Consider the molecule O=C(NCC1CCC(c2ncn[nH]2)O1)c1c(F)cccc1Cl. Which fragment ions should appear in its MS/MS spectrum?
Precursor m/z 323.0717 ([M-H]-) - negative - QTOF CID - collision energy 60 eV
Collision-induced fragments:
68.0257 / 6, 81.0335 / 10, 107.0484 / 7, 108.0564 / 100, 109.0539 / 6
